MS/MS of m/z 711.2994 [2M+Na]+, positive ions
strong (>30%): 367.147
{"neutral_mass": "344.1558", "formula": "C19H24N2O2S", "instrument": "Bruker timsTOF Pro 2", "collision_energy": "40 eV", "ccs": "260.2"}
